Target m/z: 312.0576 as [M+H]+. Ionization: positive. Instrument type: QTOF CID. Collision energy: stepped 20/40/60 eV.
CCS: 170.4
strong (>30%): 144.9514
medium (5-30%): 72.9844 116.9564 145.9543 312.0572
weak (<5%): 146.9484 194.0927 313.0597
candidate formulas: C13H14ClN3O2S (+2.6 ppm), C9H13NO11 (+4.7 ppm), C8H8F3N5O5 (+8.3 ppm); 72 CHNOPSFCl formulas within 10 ppm
formula: C13H14ClN3O2S
groups: amide; piperidine; thiophene; aryl chloride
smiles: Cc1noc(C2CCN(C(=O)c3ccc(Cl)s3)CC2)n1
